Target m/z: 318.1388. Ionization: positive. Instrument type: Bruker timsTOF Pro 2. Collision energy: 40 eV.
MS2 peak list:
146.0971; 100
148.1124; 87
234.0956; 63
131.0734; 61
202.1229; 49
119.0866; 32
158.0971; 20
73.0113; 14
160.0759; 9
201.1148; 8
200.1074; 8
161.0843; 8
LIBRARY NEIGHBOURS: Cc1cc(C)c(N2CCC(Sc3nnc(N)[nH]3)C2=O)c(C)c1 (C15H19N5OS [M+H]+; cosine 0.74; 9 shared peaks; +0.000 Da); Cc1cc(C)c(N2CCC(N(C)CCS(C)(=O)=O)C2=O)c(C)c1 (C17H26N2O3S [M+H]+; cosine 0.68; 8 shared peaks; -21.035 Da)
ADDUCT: [M+H]+
FORMULA: C15H19N5OS
FRAGMENTS: 234.0956 C13H16NOS+; 202.1229 C13H16NO+; 158.0971 C11H12N+; 148.1124 C10H14N+; 146.0971 C10H12N+; 131.0734 C9H9N+; 119.0866 C9H11+; 73.0113 C3H5S+
RDBE: 9
SMILES: Cc1cc(C)c(N2CCC(Sc3nnnn3C)C2=O)c(C)c1
NAME: 3-[(1-methyl-1H-1,2,3,4-tetrazol-5-yl)sulfanyl]-1-(2,4,6-trimethylphenyl)pyrrolidin-2-one
